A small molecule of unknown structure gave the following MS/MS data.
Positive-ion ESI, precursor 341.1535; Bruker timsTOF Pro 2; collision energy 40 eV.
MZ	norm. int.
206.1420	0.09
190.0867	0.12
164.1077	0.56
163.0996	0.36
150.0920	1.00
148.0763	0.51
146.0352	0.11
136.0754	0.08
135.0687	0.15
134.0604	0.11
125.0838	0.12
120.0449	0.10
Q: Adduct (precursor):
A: [M+H]+
Q: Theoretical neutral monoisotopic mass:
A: 340.1457
Q: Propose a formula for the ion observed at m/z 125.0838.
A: C7H11NO+
Q: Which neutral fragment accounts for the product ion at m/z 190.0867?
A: C5H13NO2S
Q: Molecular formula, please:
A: C16H24N2O4S
Q: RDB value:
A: 6
Q: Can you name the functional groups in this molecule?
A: amide, aniline nitrogen, benzene ring, piperazine
Q: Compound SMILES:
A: C1CN(C(=O)C(C)S(C)(=O)=O)CCN1c1ccccc1OCC
